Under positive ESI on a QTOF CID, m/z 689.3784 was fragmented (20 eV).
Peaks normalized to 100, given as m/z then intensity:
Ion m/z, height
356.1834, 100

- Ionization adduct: [2M+Na]+
- Uncharged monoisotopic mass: 333.1940
- Molecular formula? C19H27NO4
- Double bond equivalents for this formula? 7
